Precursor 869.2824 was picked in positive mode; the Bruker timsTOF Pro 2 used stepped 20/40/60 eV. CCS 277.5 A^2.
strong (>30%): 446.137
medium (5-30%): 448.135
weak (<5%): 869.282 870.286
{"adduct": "[2M+Na]+", "formula": "C22H22ClN5O2"}
